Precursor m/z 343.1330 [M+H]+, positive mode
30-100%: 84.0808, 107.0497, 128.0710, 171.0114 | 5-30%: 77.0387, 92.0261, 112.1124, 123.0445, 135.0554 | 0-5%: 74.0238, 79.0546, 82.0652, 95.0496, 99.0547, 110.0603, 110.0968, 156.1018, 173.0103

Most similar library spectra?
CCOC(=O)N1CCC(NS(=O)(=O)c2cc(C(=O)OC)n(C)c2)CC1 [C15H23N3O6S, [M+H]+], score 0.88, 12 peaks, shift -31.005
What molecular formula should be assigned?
C15H22N2O5S
Interpreted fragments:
171.0114 C7H7O3S+, 128.0710 C6H10NO2+, 123.0445 C7H7O2+, 107.0497 C7H7O+, 84.0808 C5H10N+
Telltale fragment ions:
84.0808 = tetrahydropyridinium (piperidine type); 77.0387 = phenyl
SMILES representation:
CCOC(=O)N1CCC(NS(=O)(=O)c2ccc(OC)cc2)CC1
Proposed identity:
ethyl 4-(4-methoxybenzenesulfonamido)piperidine-1-carboxylate
Which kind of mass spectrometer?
Bruker timsTOF Pro 2
Energy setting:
40 eV
CCS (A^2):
173.1
